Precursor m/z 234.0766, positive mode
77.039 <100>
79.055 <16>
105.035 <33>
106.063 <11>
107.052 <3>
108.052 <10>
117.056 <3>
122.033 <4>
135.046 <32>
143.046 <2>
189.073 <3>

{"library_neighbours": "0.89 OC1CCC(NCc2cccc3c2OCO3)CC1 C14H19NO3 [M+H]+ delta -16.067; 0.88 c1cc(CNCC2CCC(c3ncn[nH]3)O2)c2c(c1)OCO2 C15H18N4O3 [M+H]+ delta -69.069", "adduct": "[M+H-H2O]+", "formula": "C12H13NO5", "precursor_ion": "C12H12NO4+", "groups": "carboxylic acid; amide; benzene ring", "smiles": "O=C(O)CCNC(=O)Cc1ccc2c(c1)OCO2", "instrument": "Bruker timsTOF Pro 2", "collision_energy": "60 eV", "ccs": "151.5"}
